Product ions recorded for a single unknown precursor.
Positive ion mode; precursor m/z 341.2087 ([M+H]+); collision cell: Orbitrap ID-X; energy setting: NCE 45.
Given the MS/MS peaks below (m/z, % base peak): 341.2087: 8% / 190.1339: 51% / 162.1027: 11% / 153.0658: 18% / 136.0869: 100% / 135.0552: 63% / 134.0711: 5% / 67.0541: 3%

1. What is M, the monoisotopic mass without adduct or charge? 340.2012
2. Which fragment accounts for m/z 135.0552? C7H7N2O+
3. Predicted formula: C18H24N6O
4. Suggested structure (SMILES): CCc1cc(N2CCC(NC(=O)c3cc4n(n3)CCC4)CC2)ncn1
